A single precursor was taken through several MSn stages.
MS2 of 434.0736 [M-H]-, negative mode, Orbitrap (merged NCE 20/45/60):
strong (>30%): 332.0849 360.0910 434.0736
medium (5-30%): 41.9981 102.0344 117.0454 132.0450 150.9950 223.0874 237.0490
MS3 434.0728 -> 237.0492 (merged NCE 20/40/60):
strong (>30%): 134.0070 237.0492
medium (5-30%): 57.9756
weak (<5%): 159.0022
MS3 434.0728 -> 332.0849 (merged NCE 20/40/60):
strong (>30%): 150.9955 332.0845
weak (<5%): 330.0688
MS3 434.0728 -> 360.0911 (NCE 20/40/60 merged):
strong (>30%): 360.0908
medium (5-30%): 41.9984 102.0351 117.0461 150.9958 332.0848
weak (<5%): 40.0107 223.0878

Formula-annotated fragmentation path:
C23H17ClN3O2S- -(C9H8ClNO2)-> C14H9N2S-
C23H17ClN3O2S- -(C2H2OS)-> C21H15ClN3O-
Formula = C23H18ClN3O2S
Smiles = O=C(NN=Cc1ccc(Cl)cc1)c1ccc(N2C(=O)CSC2c2ccccc2)cc1
